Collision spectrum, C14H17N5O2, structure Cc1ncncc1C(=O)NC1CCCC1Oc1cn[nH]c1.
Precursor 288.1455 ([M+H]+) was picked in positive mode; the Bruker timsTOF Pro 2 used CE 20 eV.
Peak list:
tall (above 30% of base peak)	121.040 204.114 288.146
medium (5-30%)	84.081 138.067
short (below 5%)	85.039 168.114
CCS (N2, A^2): 168.4
